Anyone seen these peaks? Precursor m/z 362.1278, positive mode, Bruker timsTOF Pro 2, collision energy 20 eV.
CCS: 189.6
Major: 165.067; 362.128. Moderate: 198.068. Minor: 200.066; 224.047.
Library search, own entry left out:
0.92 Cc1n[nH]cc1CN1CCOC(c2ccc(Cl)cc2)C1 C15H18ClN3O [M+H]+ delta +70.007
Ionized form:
[M+H]+
What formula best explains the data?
C18H20ClN3O3
Assign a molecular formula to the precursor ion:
C18H21ClN3O3+
Best-matching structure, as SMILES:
COc1ncc(C)cc1NC(=O)N1CCOC(c2ccc(Cl)cc2)C1
